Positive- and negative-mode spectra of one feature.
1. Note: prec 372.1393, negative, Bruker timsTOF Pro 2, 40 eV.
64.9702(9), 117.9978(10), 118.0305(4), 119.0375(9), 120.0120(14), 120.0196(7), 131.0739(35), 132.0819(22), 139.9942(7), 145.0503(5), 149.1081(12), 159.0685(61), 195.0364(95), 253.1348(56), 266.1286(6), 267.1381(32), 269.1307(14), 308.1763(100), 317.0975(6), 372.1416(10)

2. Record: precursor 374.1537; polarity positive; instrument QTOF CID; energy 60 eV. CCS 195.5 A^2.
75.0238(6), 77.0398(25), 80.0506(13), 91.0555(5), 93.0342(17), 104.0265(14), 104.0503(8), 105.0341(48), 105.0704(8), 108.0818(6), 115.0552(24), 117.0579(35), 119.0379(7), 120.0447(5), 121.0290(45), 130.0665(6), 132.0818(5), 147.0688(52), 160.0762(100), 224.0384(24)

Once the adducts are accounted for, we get 373.1466 from 372.1393 as [M-H]-; 373.1464 from 374.1537 as [M+H]+.
{"formula": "C19H23N3O3S", "fragments": "from the [M-H]- precursor, 253.1348 C16H17N2O-, 195.0364 C9H9NO2S-, 159.0685 C10H9NO-, 132.0819 C9H10N-, 131.0739 C9H9N-", "smiles": "C=CCNS(=O)(=O)c1ccc(C(=O)N2CCn3cccc3C2CC)cc1"}
